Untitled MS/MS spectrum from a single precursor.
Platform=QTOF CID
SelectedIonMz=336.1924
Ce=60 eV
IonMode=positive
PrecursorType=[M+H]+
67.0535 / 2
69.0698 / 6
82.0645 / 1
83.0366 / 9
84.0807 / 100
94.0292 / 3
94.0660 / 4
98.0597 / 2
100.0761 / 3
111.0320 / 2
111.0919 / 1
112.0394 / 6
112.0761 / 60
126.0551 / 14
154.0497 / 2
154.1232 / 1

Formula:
C17H25N3O4
Groups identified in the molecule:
amide; methoxy; piperidine
Top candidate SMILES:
O=C(CCc1cc(OC)no1)N1CCCC(C(=O)NCC2CC2)C1
